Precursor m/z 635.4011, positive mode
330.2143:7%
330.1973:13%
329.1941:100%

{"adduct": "[2M+Na]+", "formula": "C16H26N4O2", "precursor_ion": "C32H52N8NaO4+", "instrument": "Bruker timsTOF Pro 2", "collision_energy": "20 eV", "ccs": "261.2"}
